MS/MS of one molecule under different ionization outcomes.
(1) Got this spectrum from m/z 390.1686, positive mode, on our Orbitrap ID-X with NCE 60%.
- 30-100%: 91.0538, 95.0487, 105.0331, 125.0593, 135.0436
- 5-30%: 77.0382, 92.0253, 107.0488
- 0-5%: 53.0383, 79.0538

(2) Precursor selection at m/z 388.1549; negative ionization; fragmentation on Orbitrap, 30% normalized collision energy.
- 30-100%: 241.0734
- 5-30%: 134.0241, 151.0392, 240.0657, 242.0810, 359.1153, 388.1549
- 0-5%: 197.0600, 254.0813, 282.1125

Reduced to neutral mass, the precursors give 389.1613 from 390.1686 as [M+H]+, 389.1622 from 388.1549 as [M-H]-.
Q: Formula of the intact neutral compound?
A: C24H23NO4
Q: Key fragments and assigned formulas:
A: from the [M+H]+ precursor, 135.0436 C8H7O2+; 105.0331 C7H5O+; 95.0487 C6H7O+; 92.0253 C6H4O+; 91.0538 C7H7+
Q: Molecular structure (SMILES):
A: CCC(Oc1cccc(NC(=O)c2cccc(OC)c2)c1)C(=O)c1ccccc1
